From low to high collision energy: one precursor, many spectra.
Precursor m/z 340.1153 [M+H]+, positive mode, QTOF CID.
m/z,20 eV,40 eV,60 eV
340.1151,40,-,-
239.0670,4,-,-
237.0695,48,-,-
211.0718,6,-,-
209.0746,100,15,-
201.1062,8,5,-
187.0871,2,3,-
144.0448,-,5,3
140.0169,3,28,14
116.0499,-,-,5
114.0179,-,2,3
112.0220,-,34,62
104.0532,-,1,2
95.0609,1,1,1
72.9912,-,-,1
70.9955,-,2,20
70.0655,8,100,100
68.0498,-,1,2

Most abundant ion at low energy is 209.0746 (C10H13N2OS+); at high energy it is 70.0655 (C4H8N+).
{"fragments": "237.0695 C11H13N2O2S+, 209.0746 C10H13N2OS+, 140.0169 C6H6NOS+, 112.0220 C5H6NS+, 70.9955 C3H3S+, 70.0655 C4H8N+", "formula": "C15H21N3O2S2", "smiles": "Cc1nc(CC(=O)N2CCCC2C(=O)N2CCSCC2)cs1", "name": "2-(2-methyl-1,3-thiazol-4-yl)-1-[2-(thiomorpholine-4-carbonyl)pyrrolidin-1-yl]ethan-1-one"}
